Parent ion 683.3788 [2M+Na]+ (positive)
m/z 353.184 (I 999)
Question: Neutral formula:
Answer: C19H26N2O3
Question: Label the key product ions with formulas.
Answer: 353.184 C19H26N2NaO3+
Question: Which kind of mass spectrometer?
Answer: Bruker timsTOF Pro 2
Question: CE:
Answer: 60 eV
Question: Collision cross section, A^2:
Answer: 252.6
